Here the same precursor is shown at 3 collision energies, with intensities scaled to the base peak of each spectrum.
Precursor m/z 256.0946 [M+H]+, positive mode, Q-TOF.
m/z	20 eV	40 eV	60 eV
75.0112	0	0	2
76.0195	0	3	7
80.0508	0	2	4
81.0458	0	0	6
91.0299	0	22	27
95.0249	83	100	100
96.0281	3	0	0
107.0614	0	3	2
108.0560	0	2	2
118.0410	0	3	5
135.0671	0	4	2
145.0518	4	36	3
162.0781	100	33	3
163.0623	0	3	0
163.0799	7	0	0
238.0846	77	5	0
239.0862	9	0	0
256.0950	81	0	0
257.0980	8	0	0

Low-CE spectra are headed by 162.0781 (C7H8N5+); high-CE spectra are headed by 95.0249 (C4H3N2O+).
formula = C11H9N7O
smiles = O=C(Nc1ccc(-n2cncn2)cn1)c1cc[nH]n1
